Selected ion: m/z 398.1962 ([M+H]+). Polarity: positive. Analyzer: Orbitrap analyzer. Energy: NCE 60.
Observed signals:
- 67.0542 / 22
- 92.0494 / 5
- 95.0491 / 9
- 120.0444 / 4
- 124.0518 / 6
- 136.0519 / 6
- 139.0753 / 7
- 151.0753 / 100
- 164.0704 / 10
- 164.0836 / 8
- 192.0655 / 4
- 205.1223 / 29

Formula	C23H27NO5
Smiles	CCOC(=O)c1ccc(NC(=O)C2(c3ccc(OC)c(OC)c3)CCCC2)cc1
